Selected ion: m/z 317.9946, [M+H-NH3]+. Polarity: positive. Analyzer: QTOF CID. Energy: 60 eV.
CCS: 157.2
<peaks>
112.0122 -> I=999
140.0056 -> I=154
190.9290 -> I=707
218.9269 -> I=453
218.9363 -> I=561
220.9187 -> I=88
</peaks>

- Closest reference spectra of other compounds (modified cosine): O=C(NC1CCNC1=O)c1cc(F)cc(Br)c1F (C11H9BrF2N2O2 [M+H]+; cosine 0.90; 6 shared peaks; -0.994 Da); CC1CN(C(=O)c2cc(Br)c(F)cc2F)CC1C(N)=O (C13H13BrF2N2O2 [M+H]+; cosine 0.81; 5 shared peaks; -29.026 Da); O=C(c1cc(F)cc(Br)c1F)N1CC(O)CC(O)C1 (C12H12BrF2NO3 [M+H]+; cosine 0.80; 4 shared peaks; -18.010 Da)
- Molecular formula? C12H13BrF2N2O2
- Major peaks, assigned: 218.9269 C7H2BrF2O+, 190.9290 C6H2BrF2+, 112.0122 C6H2F2+
- Compound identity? 3-[(2-bromo-4,5-difluorophenyl)formamido]-2,2-dimethylpropanamide
- Can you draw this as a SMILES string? c1(Br)cc(F)c(F)cc1C(=O)NCC(C)(C)C(N)=O
